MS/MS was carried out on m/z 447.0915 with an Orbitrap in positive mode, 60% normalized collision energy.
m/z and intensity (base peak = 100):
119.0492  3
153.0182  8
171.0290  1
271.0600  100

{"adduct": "[M+H]+", "formula": "C21H18O11", "fragments": "271.0600 C15H11O5+, 153.0182 C7H5O4+, 119.0492 C8H7O+", "class": "Phenylpropanoids and polyketides > Flavonoids > Flavonoid glycosides", "np_class": "Shikimates and Phenylpropanoids > Flavonoids", "groups": "carboxylic acid, phenol, alcohol, glycoside, benzene ring", "smiles": "O=C(O)C1OC(Oc2cc(O)c3c(=O)cc(-c4ccc(O)cc4)oc3c2)C(O)C(O)C1O", "name": "apigenin-7-O-glucuronide", "reported_from": "Tanacetum parthenium, Scutellaria baicalensis, Scutellaria albida and 60 more"}
